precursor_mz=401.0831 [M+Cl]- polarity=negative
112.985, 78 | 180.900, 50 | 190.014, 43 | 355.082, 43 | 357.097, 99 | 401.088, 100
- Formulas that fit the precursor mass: C21H19ClN2O2 (+0.5 ppm), C10H17F2N8O3P (+2.1 ppm), C10H22Cl2F2N6O2 (-3.4 ppm), C17H12F2N8 (-4.4 ppm), C11H20ClFN8OS (-4.5 ppm); 60 CHNOPSFCl formulas within 5 ppm
- MolecularFormula: C21H19ClN2O2
- Instrument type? Orbitrap ID-X
- CE: 20% (normalized)
